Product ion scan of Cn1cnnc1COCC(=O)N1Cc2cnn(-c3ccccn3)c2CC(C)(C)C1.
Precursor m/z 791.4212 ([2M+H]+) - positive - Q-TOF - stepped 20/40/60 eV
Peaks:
m/e	rel. int.
396.2150	100
154.0621	50
96.0567	7
126.0667	5
Ion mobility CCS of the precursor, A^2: 263.7
